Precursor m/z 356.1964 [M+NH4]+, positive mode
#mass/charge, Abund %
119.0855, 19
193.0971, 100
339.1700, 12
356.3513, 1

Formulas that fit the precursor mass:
C20H22N2O3 (-1.4 ppm), C11H24FN6O3P (-1.7 ppm), C15H25F3N2OS (-4.1 ppm); 23 CHNOPSFCl formulas within 5 ppm
Which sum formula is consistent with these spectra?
C20H22N2O3
Fragmentation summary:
339.1700 C20H23N2O3+, 193.0971 C10H13N2O2+, 119.0855 C9H11+
What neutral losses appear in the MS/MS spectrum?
H3N (ammonia from the adduct) to 339.1700
In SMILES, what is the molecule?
CNC(=O)C1CN(C(=O)Cc2cc(C)ccc2C)c2ccccc2O1
Which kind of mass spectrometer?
Orbitrap ID-X
Energy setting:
NCE 20%
